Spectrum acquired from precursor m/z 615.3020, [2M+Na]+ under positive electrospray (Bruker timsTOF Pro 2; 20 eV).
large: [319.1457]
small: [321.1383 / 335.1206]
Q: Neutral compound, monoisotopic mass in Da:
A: 296.1558
Q: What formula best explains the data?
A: C15H24N2O2S
